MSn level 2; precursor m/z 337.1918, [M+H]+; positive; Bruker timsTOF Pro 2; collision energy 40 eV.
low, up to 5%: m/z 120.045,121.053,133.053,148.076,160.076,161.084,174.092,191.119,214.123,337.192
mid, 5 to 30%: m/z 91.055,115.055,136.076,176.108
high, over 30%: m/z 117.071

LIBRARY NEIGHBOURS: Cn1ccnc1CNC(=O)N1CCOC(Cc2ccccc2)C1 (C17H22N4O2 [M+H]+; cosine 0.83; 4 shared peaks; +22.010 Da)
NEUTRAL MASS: 336.1838
FORMULA: C21H24N2O2
PRECURSOR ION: C21H25N2O2+
FRAGMENTS: 176.108 C11H14NO+, 117.071 C9H9+, 115.055 C9H7+
SMILES: COc1ccccc1N1CCC(NC(=O)C2(c3ccccc3)CC2)C1
